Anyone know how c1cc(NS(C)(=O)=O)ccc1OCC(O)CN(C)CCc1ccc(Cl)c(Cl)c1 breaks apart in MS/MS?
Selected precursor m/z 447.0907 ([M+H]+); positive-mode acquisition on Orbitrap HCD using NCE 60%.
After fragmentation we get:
{"peaks": {"44.0495": [14, "C2H6N+"],"58.0651": [4, "C3H8N+"],"70.0649": [2, "C4H8N+"],"84.0807": [6, "C5H10N+"],"102.0464": [10, "C8H6+"],"102.0912": [18, "C5H12NO+"],"108.0443": [3, "C6H6NO+"],"120.0444": [2, "C7H6NO+"],"137.0152": [41, "C8H6Cl+"],"138.0231": [4, "C8H7Cl+"],"146.0601": [6, "C9H8NO+"],"154.0417": [3, "C8H9ClN+"],"158.9763": [6, "C7H5Cl2+"],"172.9921": [100, "C8H7Cl2+"],"188.0030": [6, "C8H8Cl2N+"],"202.0187": [22, "C9H10Cl2N+"],"214.0185": [3, "C10H10Cl2N+"],"216.0344": [14, "C10H12Cl2N+"],"242.0502": [4, "C12H14Cl2N+"],"244.0657": [4, "C12H16Cl2N+"]}}
